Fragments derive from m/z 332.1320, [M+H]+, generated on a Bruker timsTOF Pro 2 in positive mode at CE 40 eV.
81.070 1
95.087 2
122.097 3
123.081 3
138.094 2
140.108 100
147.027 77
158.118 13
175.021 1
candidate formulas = C18H21NO3S (+1.5 ppm), C14H20F2N3O2P (-4.2 ppm), C15H20ClF2N3O (-4.8 ppm), C11H21F3N3O3P (-7.7 ppm), C18H18FNO4 (+8.3 ppm); 55 CHNOPSFCl formulas within 10 ppm
formula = C18H21NO3S
fragments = 158.118 C8H16NO2+; 147.027 C9H7S+; 140.108 C8H14NO+
smiles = O=C(O)CCC1CCCCN1C(=O)Cc1csc2ccccc12
